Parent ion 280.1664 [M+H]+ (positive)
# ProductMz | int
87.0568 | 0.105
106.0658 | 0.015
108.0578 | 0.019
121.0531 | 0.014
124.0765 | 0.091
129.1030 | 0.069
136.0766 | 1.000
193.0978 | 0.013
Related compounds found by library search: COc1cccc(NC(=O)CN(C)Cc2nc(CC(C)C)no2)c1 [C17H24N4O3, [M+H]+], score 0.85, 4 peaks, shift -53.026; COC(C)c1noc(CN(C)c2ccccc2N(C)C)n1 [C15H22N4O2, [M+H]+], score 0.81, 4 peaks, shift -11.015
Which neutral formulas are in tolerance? C11H22FN3O4 (-1.1 ppm), C12H26NO4P (-2.9 ppm), C14H21N3O3 (+3.0 ppm), C12H23F2N3S (+3.8 ppm); 12 CHNOPSFCl formulas within 10 ppm
Write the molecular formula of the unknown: C14H21N3O3
Which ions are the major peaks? 136.0766 C8H10NO+, 129.1030 C6H13N2O+, 124.0765 C7H10NO+, 87.0568 C3H7N2O+
SMILES: c1(NC(=O)CN(CC(N)=O)C(C)C)cccc(OC)c1
Which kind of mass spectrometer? Bruker timsTOF Pro 2
Collision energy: 40 eV
Collision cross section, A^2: 168.7
